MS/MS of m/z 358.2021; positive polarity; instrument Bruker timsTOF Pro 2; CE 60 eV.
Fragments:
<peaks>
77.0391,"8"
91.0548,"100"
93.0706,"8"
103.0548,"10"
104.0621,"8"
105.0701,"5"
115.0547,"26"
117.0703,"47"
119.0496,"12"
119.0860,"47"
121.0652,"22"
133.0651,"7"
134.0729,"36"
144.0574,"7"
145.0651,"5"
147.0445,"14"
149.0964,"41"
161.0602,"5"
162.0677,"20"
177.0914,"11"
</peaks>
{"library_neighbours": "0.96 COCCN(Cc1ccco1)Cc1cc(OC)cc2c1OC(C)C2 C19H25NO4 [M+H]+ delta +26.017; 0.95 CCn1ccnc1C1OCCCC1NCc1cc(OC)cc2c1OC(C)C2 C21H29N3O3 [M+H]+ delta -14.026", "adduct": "[M+H]+", "candidate_formulas": "C21H27NO4 (+2.3 ppm), C19H32FNS2 (-3.4 ppm), C11H29Cl2N9 (+7.1 ppm), C17H29FN3O2P (-9.3 ppm), C17H23N7O2 (+9.8 ppm); 40 CHNOPSFCl formulas within 10 ppm", "formula": "C21H27NO4", "fragments": "149.0964 C10H13O+; 134.0729 C9H10O+; 119.0860 C9H11+; 117.0703 C9H9+; 91.0548 C7H7+", "diagnostic_ions": "91.0548 = benzyl/tropylium", "smiles": "COc1cc2c(c(CN(CCO)Cc3ccccc3OC)c1)OC(C)C2", "name": "2-{[(5-methoxy-2-methyl-2,3-dihydro-1-benzofuran-7-yl)methyl][(2-methoxyphenyl)methyl]amino}ethan-1-ol"}
